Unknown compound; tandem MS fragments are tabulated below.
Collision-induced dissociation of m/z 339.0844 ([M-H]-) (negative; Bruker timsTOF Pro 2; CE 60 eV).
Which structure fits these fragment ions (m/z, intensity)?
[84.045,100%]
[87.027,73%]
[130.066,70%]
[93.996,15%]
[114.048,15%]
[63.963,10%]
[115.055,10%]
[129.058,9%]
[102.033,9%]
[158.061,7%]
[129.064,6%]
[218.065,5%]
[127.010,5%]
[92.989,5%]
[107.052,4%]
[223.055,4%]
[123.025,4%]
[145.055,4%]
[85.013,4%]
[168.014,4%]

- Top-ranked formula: C15H20N2O3S2
- Which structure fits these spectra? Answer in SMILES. CNS(=O)(=O)c1cccc2c1CCN(C(=O)C1CCSC1)C2
- Name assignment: N-methyl-2-(thiolane-3-carbonyl)-1,2,3,4-tetrahydroisoquinoline-5-sulfonamide
